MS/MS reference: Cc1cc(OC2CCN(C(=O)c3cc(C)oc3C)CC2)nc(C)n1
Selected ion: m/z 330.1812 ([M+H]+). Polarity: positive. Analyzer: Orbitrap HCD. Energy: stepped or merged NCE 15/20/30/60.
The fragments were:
123.0440,100
206.1174,64
125.0707,22
220.0970,18
247.1076,15
330.1804,11
84.0445,8
81.0336,6
188.0715,6
67.0543,5
160.0762,4
110.0597,3
